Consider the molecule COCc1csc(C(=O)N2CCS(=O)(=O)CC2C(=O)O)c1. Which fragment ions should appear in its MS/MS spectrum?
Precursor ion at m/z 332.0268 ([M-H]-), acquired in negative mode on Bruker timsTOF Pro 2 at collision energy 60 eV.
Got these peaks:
93.9878, 117 C5H2S-
94.9961, 999 C5H3S-
97.0117, 192 C5H5S-
127.0222, 586 C6H7OS-
